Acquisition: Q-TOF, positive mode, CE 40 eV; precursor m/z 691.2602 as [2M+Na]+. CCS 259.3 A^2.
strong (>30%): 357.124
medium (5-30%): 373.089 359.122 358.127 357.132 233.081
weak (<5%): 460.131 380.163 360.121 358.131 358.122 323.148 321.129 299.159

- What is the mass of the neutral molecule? 334.1351
- So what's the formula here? C17H22N2O3S
